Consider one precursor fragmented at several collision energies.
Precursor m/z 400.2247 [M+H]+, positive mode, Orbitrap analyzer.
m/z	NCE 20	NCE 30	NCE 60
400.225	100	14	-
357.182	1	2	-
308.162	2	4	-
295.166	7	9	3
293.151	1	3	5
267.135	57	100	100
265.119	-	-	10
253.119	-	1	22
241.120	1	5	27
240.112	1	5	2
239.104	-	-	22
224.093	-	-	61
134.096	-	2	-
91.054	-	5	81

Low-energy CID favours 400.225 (C23H26N7+), whereas high-energy CID favours 267.135 (C14H15N6+).
Fragments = 267.135 C14H15N6+, 253.119 C13H13N6+, 241.120 C12H13N6+, 239.104 C12H11N6+, 224.093 C12H10N5+, 91.054 C7H7+
Formula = C23H25N7
Smiles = Cn1ncc2c(Nc3ccccc3)nc(N3CCN(Cc4ccccc4)CC3)nc21
